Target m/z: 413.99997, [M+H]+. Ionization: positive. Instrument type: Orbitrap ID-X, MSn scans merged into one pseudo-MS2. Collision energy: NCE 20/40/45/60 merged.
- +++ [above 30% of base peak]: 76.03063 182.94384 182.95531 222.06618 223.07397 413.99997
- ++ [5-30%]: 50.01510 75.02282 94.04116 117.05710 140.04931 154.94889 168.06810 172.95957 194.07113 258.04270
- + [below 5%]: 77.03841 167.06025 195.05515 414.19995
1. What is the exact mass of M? 412.9931
2. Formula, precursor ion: C19H14BrClN3O+
3. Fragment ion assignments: 223.07397 C13H9N3O+; 222.06618 C13H8N3O+; 182.94384 C7H4BrO+; 76.03063 C6H4+; 75.02282 C6H3+
4. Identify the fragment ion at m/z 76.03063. C6H4+
5. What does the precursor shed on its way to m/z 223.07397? C6H5BrCl
6. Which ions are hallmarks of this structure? 77.03841 = phenyl
7. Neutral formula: C19H13BrClN3O
8. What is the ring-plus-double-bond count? 14
9. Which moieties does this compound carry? ketone; nitrile; benzene ring; aryl chloride; aryl bromide
10. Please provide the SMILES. Cc1c(C#N)c(N)c(C(=O)c2ccc(Br)cc2)n1-c1ccc(Cl)cc1
